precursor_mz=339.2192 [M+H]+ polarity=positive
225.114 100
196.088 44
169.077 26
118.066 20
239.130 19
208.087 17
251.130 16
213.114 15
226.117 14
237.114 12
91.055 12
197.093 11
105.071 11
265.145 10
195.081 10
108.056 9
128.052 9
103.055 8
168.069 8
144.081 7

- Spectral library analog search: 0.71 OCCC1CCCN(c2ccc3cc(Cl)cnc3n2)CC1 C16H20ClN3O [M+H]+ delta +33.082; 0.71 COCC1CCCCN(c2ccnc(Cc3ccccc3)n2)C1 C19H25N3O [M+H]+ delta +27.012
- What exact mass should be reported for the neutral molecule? 338.2107
- Possible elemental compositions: C16H34O5S (-2.3 ppm), C20H26N4O (+3.7 ppm), C16H31FO6 (+4.3 ppm), C18H36Cl2O (-7.1 ppm); 23 CHNOPSFCl formulas within 10 ppm
- Neutral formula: C20H26N4O
- Which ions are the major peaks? 225.114 C13H13N4+, 196.088 C12H10N3+, 169.077 C11H9N2+
- Which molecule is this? 2-{1-[4-(2,3-dihydro-1H-isoindol-2-yl)pyrimidin-2-yl]piperidin-4-yl}propan-1-ol
- What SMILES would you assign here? CC(CO)C1CCN(c2nccc(N3Cc4ccccc4C3)n2)CC1
- MS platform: Bruker timsTOF Pro 2
- Energy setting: 60 eV
